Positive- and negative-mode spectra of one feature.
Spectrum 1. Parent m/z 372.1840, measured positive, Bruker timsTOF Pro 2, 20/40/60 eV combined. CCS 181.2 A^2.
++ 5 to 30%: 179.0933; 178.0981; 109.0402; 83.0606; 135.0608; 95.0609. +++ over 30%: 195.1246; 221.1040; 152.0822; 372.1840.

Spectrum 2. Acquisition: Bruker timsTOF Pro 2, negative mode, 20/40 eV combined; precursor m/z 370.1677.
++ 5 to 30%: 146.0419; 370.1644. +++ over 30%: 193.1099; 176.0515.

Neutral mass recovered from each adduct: 371.1767 from 372.1840 as [M+H]+; 371.1750 from 370.1677 as [M-H]-.
FORMULA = C19H22FN5O2
FRAGMENTS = from the [M-H]- precursor, 193.1099 C9H13N4O-; 176.0515 C10H7FNO-; 146.0419 C9H5FN-
NAME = N-[(1R,2S)-2-(4-fluorophenyl)cyclopropyl]-4-(4-methoxypyrimidin-2-yl)piperazine-1-carboxamide
SMILES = COc1ccnc(N2CCN(C(=O)NC3CC3c3ccc(F)cc3)CC2)n1
